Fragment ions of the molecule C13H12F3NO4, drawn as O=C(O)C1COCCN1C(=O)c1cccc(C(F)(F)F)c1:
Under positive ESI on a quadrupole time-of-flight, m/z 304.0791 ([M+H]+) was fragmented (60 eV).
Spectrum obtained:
mz,intensity,formula
145.026,100,C7H4F3+
173.022,28,C8H4F3O+
173.032,14,
213.100,3,
